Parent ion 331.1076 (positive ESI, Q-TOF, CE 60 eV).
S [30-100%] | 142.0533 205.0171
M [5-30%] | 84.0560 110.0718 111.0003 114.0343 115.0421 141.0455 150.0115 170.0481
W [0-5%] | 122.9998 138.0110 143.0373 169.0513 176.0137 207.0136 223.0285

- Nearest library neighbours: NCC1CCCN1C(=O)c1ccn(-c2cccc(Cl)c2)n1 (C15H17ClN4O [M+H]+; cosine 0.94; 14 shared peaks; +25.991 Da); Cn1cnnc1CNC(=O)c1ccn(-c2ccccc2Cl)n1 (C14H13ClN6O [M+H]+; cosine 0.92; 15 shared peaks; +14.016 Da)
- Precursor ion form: [M+H]+
- Formula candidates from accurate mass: C20H14N2O3 (-0.4 ppm), C13H24Cl2O5 (+0.7 ppm), C15H15ClN6O (+2.2 ppm), C12H21ClF2N2O2S (+6.9 ppm); 78 CHNOPSFCl formulas within 10 ppm
- Proposed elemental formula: C15H15ClN6O
- Deduce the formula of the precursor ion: C15H16ClN6O+
- Fragment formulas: 205.0171 C10H6ClN2O+; 142.0533 C9H6N2+; 141.0455 C9H5N2+; 111.0003 C6H4Cl+; 110.0718 C5H8N3+; 84.0560 C3H6N3+
- Write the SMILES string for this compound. CC(NC(=O)c1ccn(-c2ccccc2Cl)n1)c1nncn1C
